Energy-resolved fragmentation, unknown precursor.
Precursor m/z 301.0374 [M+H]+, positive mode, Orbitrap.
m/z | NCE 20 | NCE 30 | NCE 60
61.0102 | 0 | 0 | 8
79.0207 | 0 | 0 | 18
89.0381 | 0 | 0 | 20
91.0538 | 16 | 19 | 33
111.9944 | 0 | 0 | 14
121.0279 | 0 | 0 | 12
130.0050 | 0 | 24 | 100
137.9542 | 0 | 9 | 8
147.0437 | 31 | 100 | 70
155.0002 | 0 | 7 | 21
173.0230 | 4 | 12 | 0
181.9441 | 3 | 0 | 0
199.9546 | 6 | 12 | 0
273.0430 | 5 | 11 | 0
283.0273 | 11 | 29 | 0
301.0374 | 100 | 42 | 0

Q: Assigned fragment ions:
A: 283.0273 C15H8ClN2O2+, 273.0430 C14H10ClN2O2+, 173.0230 C10H5O3+, 155.0002 C6H4ClN2O+, 147.0437 C9H7O2+, 111.9944 C5H3ClN+
Q: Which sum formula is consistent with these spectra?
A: C15H9ClN2O3
Q: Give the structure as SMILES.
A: O=C(Nc1ccc(Cl)cn1)c1cc(=O)c2ccccc2o1
